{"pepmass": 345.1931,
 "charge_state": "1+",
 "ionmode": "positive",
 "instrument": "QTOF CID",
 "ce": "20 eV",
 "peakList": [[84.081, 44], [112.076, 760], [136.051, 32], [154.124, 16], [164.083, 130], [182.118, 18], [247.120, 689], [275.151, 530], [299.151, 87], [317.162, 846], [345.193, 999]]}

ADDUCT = [M+H]+
FORMULA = C18H24N4O3
GROUPS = amide, pyridine, piperidine
SMILES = CCOc1ncccc1-c1noc(C2CCN(C(=O)C(C)C)CC2)n1
